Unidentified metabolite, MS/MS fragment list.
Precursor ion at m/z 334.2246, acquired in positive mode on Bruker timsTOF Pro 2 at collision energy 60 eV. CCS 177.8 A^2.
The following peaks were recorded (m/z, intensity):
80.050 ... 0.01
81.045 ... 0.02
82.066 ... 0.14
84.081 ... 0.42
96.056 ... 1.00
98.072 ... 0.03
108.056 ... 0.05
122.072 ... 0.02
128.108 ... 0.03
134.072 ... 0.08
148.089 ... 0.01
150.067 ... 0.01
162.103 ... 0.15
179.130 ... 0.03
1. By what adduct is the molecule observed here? [M+H]+
2. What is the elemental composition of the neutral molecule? C17H27N5O2
3. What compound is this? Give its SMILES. CC(NC(=O)C(C)(C)C)C(=O)N1CCC(Nc2cccnn2)CC1
4. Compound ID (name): 2,2-dimethyl-N-(1-oxo-1-{4-[(pyridazin-3-yl)amino]piperidin-1-yl}propan-2-yl)propanamide
